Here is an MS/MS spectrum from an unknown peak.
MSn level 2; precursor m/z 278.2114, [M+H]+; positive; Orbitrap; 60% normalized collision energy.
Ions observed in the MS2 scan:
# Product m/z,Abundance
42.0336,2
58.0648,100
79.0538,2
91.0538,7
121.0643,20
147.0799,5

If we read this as [M+H]+, the neutral should be 278.2114 - 1.0073 = 277.2041 Da.
At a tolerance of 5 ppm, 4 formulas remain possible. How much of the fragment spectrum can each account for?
C17H27NO2 -0.2 ppm, 100%
C10H27N7S -2.7 ppm, 75%
C12H28ClN5 +2.9 ppm, 75%
C14H28FNO3 -4.3 ppm, 75%
Formula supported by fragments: C17H27NO2, -0.2 ppm, RDBE 5.
Observed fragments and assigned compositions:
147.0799 C10H11O+, loss of C7H17NO
121.0643 C8H9O+, loss of C9H19NO
91.0538 C7H7+, loss of C10H21NO2; benzyl/tropylium
58.0648 C3H8N+, loss of C14H20O2; dimethyliminium
Conclusion: venlafaxine, C17H27NO2, COc1ccc(C(CN(C)C)C2(O)CCCCC2)cc1.
